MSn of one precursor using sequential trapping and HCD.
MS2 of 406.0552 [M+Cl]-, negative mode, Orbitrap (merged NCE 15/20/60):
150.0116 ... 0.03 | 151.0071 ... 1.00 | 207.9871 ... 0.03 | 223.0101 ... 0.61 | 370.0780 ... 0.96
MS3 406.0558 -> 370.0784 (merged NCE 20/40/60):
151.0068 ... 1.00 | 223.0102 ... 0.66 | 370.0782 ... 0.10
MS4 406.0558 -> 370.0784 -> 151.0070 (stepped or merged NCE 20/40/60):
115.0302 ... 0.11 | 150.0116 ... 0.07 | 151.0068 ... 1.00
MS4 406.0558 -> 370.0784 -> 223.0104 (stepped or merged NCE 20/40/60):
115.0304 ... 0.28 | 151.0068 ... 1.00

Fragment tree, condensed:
C19H18Cl2N3OS- -(ClH)-> C19H17ClN3OS- -(C9H9NO)-> C10H8ClN2S-
formula: C19H18ClN3OS
smiles: c1cccc(CCNC(=O)Cc2csc(Nc3cccc(Cl)c3)n2)c1
